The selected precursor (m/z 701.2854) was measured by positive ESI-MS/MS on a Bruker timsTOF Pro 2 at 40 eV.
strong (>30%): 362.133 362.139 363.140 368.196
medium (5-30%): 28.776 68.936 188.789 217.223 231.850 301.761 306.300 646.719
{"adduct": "[2M+Na]+", "formula": "C20H21NO4", "fragments": "362.133 C20H21NNaO4+", "rdbe": "11"}
